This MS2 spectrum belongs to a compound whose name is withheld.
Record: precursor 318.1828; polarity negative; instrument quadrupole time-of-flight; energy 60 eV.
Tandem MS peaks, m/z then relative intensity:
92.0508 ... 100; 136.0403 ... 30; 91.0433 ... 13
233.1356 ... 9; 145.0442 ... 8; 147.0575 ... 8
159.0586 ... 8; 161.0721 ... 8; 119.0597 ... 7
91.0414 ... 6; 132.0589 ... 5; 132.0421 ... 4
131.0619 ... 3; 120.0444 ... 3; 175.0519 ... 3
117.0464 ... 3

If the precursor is [M-H]-, then M = 318.1828 + 1.0073 = 319.1901 Da.
A 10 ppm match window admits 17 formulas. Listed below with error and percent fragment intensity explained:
C17H25N3O3 +1.5 ppm, 91%
C12H26ClN7O +4.2 ppm, 77%
C11H26N7O2P +4.8 ppm, 83%
C10H22FN9O2 +6.4 ppm, 83%
C13H21N9O +9.9 ppm, 85%
Formula C17H25N3O3 matches the most product ion signal (+1.5 ppm, 7 rings plus double bonds).
The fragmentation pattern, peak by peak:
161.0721 C9H9N2O-, loss of C8H15NO2
159.0586 C9H7N2O-, loss of C8H17NO2
147.0575 C8H7N2O-, loss of C9H17NO2
132.0589 C7H6N3-, loss of C10H18O3
131.0619 C8H7N2-, loss of C9H17NO3
120.0444 C7H6NO-, loss of C10H18N2O2
92.0508 C6H6N-, loss of C11H18N2O3
91.0433 C6H5N-, loss of C11H19N2O3
Fragment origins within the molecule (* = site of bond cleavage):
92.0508 *Nc1cccc(*)c1
91.0433 *Nc1cccc(*)c1
We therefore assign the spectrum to C1OCCN(C(=O)c2cccc(NC(=O)NC(C)C)c2)C1(C)C, a compound of formula C17H25N3O3.
